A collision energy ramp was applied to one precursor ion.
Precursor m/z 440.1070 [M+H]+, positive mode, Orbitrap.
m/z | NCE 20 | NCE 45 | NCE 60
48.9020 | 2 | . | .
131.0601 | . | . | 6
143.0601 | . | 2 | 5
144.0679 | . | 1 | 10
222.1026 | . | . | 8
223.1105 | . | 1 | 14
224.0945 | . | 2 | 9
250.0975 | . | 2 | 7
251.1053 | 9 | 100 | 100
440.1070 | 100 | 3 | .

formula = C22H18FN3O4S
smiles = O(C)c1ccc(S(=O)(=O)Nc2ccc(-n3c(C)nc4ccccc4c3=O)cc2)cc1F
